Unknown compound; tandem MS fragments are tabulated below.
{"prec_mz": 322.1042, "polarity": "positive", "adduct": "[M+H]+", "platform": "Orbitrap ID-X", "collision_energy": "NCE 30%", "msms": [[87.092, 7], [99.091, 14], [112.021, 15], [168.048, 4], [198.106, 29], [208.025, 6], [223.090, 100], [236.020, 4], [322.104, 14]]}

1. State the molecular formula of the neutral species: C15H19N3OS2
2. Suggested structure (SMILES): c1(CC(=O)N2CCN(Cc3nc(C)cs3)CC2)cccs1
